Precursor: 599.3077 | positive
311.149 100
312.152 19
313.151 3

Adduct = [2M+Na]+
Formula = C15H20N4O2
Instrument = Bruker timsTOF Pro 2
Collision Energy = 20 eV
Ccs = 233.5
